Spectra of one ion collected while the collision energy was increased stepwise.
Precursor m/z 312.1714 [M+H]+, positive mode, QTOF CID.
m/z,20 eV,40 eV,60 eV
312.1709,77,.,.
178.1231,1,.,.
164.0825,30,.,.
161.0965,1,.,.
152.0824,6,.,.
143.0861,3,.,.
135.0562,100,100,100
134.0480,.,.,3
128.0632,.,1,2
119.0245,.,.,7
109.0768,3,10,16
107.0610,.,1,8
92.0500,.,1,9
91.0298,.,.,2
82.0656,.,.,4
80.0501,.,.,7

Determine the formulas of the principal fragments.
164.0825 C8H10N3O+; 135.0562 C7H7N2O+; 109.0768 C6H9N2+
Based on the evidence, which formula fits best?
C18H21N3O2
Propose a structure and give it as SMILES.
Cc1cncc(NC(=O)NCC2CCOC2c2ccccc2)c1
